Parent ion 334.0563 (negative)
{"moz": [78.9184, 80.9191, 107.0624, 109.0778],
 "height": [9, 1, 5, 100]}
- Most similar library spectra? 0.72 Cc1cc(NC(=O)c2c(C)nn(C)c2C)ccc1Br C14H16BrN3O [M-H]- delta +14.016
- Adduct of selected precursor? [M-H]-
- State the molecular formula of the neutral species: C15H18BrN3O
- What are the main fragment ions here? 109.0778 C6H9N2-, 107.0624 C6H7N2-, 78.9184 Br-
- Functional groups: amide, benzene ring, pyrazole, aryl bromide
- 2D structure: Cc1nn(CCC(=O)Nc2ccc(Br)cc2)c(C)c1C
- What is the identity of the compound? N-(4-bromophenyl)-3-(3,4,5-trimethyl-1H-pyrazol-1-yl)propanamide
- Which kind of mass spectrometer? Bruker timsTOF Pro 2
- Collision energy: 60 eV
- CCS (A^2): 178.1
